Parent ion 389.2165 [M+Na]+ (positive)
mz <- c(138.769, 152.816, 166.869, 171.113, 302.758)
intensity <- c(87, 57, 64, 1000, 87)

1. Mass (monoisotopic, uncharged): 366.2267
2. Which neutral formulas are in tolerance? C18H30N4O4 (+1.6 ppm), C11H27F5N8 (-1.7 ppm), C18H33ClF2N2O (+6.4 ppm); 32 CHNOPSFCl formulas within 10 ppm
3. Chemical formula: C18H30N4O4
4. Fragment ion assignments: 171.113 C8H15N2O2+
5. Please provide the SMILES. CCOC(=O)N1CCN(CC(=O)NC(=O)NCCC2=CCCCC2)CC1
6. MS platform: Bruker timsTOF Pro 2
7. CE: 60 eV
8. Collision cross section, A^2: 216.8
